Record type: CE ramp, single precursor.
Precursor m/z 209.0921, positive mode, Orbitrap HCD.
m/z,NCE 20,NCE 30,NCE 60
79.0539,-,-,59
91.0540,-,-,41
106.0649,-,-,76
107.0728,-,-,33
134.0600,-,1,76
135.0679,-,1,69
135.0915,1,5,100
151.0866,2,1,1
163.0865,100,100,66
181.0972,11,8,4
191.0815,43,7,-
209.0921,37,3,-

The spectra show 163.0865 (C9H11N2O+) as the strongest signal at low energy, with 135.0915 (C8H11N2+) taking its place at high energy.
{"adduct": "[M+H]+", "fragments": "191.0815 C10H11N2O2+, 181.0972 C9H13N2O2+, 163.0865 C9H11N2O+, 135.0915 C8H11N2+, 135.0679 C8H9NO+, 134.0600 C8H8NO+", "formula": "C10H12N2O3", "smiles": "O=C(O)Cn1ncc2c(c1=O)CCCC2"}
